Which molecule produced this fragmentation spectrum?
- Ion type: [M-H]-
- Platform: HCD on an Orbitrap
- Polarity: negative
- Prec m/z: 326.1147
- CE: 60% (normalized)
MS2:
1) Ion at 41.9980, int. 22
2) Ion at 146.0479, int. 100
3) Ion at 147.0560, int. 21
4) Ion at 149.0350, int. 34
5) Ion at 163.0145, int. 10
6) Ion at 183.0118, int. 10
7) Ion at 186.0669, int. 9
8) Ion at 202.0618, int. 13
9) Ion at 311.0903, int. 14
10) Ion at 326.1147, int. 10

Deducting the [M-H]- adduct from the precursor gives 326.1147 + 1.0073 = 327.1220 Da.
My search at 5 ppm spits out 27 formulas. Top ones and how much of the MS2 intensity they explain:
C17H17N3O4 +0.2 ppm, 96%
C10H17N9O2S -1.9 ppm, 96%
C12H18ClN7O2 +2.8 ppm, 96%
C14H18FN3O5 -3.3 ppm, 96%
C11H18N7O3P +3.4 ppm, 96%
Rather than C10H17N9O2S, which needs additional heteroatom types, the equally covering C17H17N3O4 is selected (+0.2 ppm, RDBE 11).
Major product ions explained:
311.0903 C16H13N3O4-, loss of a methyl radical (CH3)
202.0618 C10H8N3O2-, loss of C7H8O2
186.0669 C10H8N3O-, loss of C7H8O3
147.0560 C8H7N2O-, loss of C9H9NO3
146.0479 C8H6N2O-, loss of C9H10NO3
41.9980 CNO-, loss of C16H16N2O3; cyanate
Portions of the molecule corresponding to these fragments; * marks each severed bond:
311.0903 *n1c(=O)[nH]c2ccc(C(=O)N3CCOC(c4ccco4)C3)cc21
147.0560 *c1ccc2[nH]c(=O)n(C)c2c1
146.0479 *c1ccc2[nH]c(=O)n(C)c2c1
Identified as Cn1c(=O)[nH]c2ccc(C(=O)N3CCOC(c4ccco4)C3)cc21 (molecular formula C17H17N3O4).
